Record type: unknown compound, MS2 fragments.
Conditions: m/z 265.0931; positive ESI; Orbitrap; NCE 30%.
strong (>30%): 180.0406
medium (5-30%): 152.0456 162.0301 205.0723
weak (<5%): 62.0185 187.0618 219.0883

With [M+H]+ as the ion type, we get M = 265.0931 - 1.0073 = 264.0858.
Candidate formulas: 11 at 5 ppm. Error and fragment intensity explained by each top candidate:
C11H12N4O4 -0.1 ppm, 99%
C9H14F2N4OS +0.7 ppm, 80%
C11H20O3S2 +1.7 ppm, 17%
C6H15F3N4O2S -3.6 ppm, 18%
C8H13FN4O5 -4.4 ppm, 16%
m/z 219.0883 fits C11H12N4O4 (as C10H11N4O2+) and rules out C9H14F2N4OS.
Consensus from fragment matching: C11H12N4O4 (-0.1 ppm error, RDBE 8).
The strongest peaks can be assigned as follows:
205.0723 C9H9N4O2+, loss of C2H4O2
187.0618 C9H7N4O+, loss of C2H6O3
162.0301 C7H4N3O2+, loss of C4H9NO2
Fragments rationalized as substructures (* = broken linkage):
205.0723 *C(C)NC(=O)c1ccc2[nH]c(=O)[nH]c2n1
162.0301 *C(=O)c1ccc2[nH]c(=O)[nH]c2n1
What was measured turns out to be C(C)(NC(=O)c1ccc2[nH]c(=O)[nH]c2n1)C(=O)OC, i.e. C11H12N4O4.
